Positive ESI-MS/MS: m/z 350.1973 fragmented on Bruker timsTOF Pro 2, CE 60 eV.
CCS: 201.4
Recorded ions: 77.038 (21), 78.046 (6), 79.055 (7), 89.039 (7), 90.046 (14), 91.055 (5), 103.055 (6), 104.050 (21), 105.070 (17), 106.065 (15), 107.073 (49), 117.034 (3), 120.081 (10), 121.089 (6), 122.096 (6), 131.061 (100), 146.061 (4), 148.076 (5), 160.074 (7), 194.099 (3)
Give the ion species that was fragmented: [M+H]+
From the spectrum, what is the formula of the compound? C20H23N5O
What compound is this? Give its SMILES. Cc1ccc(C)c(N(C(=O)Cc2ccc(-n3cnnn3)cc2)C(C)C)c1
